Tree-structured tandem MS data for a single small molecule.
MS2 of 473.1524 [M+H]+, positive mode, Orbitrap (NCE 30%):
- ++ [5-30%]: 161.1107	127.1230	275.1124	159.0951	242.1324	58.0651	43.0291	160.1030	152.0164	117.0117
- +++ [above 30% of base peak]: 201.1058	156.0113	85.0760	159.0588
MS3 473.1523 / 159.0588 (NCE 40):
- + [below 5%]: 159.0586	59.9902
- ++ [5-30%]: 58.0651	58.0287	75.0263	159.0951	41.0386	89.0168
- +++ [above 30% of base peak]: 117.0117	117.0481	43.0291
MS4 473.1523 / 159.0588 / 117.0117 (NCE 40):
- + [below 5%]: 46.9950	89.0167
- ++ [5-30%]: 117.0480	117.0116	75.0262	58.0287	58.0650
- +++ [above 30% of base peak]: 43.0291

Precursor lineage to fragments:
C19H29N4O6S2+, minus C13H18N2O5S gives C6H11N2OS+, minus C3H6 gives C3H5N2OS+
Q: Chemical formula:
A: C19H28N4O6S2
Q: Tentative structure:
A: CC(=O)OCC1=C(C(=O)O)N2C(=O)C(NC(=O)CSC(=NC(C)C)NC(C)C)C2SC1
Q: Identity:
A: Cefathiamidine
